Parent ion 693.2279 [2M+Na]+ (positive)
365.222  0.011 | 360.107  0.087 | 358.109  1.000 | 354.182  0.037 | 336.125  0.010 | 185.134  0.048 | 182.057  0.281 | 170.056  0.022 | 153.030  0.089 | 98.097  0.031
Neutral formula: C17H21NO4S. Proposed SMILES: COc1ccc(S(=O)(=O)NC2CCCCC2O)c2ccccc12. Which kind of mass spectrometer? Bruker timsTOF Pro 2. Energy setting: 40 eV. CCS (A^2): 265.1.
